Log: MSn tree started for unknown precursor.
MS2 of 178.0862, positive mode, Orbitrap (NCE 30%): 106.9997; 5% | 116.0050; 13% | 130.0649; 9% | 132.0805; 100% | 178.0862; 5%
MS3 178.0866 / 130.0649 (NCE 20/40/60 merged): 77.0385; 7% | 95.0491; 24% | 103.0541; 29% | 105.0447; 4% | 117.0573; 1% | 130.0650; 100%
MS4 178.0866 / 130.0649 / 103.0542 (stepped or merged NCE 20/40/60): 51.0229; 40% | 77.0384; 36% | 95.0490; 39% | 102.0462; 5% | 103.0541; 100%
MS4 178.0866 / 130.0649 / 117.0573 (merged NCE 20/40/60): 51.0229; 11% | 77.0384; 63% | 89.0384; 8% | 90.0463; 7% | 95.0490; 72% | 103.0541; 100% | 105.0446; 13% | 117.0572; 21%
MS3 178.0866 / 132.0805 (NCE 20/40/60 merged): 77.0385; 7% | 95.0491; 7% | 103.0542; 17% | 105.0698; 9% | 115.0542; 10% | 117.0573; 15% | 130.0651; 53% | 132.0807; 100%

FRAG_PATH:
C10H12NO2+, minus CH4O2 gives C9H8N+, minus CHN gives C8H7+
C10H12NO2+, minus CH4O2 gives C9H8N+, minus CH gives C8H7N+
C10H12NO2+, minus CH2O2 gives C9H10N+
ADDUCT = [M+H]+
FORMULA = C10H11NO2
SMILES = O=C(O)C1Cc2ccccc2CN1
